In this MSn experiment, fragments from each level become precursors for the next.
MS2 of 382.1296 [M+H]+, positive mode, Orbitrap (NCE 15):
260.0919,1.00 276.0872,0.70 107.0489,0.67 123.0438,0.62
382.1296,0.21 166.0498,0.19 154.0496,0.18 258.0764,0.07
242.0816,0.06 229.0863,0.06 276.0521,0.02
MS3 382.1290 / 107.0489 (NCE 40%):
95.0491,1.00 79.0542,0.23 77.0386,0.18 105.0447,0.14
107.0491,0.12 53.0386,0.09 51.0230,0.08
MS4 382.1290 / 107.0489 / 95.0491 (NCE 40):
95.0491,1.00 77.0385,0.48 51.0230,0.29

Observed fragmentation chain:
C21H20NO6+, minus C14H13NO5 gives C7H7O+, minus C gives C6H7O+
formula	C21H19NO6
class	Phenylmethylamines
smiles	c1ccc(O)c(CN(Cc2cc(O)ccc2O)c2ccc(O)c(C(=O)O)c2)c1
name	Lavendustin A
